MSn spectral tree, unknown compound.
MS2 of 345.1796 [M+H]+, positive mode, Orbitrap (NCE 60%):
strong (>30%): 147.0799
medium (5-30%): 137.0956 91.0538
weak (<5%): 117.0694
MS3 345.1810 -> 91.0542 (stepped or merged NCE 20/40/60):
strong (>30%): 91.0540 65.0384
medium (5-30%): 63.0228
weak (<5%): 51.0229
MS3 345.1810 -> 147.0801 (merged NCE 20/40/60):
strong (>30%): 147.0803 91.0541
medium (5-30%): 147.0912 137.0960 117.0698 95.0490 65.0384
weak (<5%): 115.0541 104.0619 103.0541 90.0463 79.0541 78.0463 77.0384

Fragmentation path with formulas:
C19H25N2O4+ -(C12H18N2O4)-> C7H7+
C19H25N2O4+ -(C9H14N2O3)-> C10H11O+
{"formula": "C19H24N2O4", "smiles": "CCCc1ccc(C(=O)N2CCC(N3C(=O)COCC3=O)CC2)cc1", "name": "4-[1-(4-propylbenzoyl)piperidin-4-yl]morpholine-3,5-dione"}
